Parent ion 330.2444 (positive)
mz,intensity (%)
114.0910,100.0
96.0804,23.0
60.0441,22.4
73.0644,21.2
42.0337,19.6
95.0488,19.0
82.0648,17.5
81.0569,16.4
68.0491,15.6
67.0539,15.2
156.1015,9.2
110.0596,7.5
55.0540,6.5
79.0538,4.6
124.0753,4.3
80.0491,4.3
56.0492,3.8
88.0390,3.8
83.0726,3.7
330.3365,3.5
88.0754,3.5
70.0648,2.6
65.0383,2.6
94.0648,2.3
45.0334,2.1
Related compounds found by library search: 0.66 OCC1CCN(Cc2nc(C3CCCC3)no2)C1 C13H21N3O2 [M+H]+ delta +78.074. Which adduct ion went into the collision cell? [M+H]+. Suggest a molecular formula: C17H35NO3Si. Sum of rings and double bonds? 2. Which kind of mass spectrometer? Orbitrap ID-X. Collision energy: 45% (normalized).
